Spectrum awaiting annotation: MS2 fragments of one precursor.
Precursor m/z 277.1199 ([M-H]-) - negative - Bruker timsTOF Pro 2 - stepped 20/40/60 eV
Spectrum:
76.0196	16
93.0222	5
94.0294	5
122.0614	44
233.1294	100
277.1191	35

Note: [M-H]- assumed; M = 277.1199 + 1.0073 = 278.1272 Da.
At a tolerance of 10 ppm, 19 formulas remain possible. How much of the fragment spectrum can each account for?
C14H18N2O4 +1.9 ppm, 100%
C11H19FN2O5 -2.2 ppm, 91%
C9H19ClN6O2 +4.9 ppm, 91%
C8H19N6O3P +5.6 ppm, 100%
Tied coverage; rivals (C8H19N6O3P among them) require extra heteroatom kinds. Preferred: C14H18N2O4, +1.9 ppm, RDBE 7.
Product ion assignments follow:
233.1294 C13H17N2O2-, loss of carbon dioxide (CO2)
122.0614 C7H8NO-, loss of C7H9NO3
94.0294 C5H4NO-, loss of C9H13NO3
93.0222 C5H3NO-, loss of C9H14NO3
76.0196 C5H2N-, loss of C9H15NO4
Solution: 1-(6-ethoxypyridine-3-carbonyl)piperidine-3-carboxylic acid (C14H18N2O4), SMILES c1(C(=O)N2CCCC(C(=O)O)C2)ccc(OCC)nc1.
